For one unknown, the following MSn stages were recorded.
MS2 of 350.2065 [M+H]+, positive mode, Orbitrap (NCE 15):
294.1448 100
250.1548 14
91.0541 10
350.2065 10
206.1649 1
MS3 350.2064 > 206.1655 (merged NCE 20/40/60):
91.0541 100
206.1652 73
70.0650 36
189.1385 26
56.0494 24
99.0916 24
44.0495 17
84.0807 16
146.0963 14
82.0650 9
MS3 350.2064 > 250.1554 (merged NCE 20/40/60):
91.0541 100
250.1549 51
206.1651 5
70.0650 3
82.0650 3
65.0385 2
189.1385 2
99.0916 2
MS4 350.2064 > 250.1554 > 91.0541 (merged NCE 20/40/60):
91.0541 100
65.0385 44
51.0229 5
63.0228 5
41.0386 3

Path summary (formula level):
C18H28N3O4+ -(C6H8O4)-> C12H20N3+
C18H28N3O4+ -(C5H8O2)-> C13H20N3O2+ -(C6H13N3O2)-> C7H7+
1. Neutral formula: C18H27N3O4
2. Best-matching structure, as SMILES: CC(C)(C)OC(=O)N1CCC(NC(=O)OCc2ccccc2)C(N)C1
